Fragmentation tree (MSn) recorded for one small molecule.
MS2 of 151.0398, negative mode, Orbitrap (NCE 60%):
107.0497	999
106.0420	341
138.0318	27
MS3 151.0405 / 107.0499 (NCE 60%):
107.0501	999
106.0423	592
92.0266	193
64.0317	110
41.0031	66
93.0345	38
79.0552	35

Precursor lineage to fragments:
C8H7O3-, minus CO2 gives C7H7O-
Adduct	[M-H]-
Formula	C8H8O3
Np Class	Shikimates and Phenylpropanoids / Phenolic acids (C6-C1)
Name	3-Methylsalicylic acid
Smiles	Cc1cccc(C(=O)O)c1O
Reported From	Zanthoxylum zanthoxyloides, Zanthoxylum gilletii
